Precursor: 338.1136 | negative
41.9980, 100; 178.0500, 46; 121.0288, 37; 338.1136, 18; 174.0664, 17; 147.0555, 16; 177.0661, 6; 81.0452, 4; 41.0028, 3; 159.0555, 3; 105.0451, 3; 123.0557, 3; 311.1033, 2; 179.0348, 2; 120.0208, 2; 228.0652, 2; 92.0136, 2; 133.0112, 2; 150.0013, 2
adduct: [M-H]-
formula: C18H17N3O4
groups: ester; amide; methoxy; benzene ring; furan; pyrazole
smiles: COC(=O)c1ccc(C(=O)NCc2ccc(-c3ccnn3C)o2)cc1
instrument: Orbitrap ID-X
collision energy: 45% (normalized)
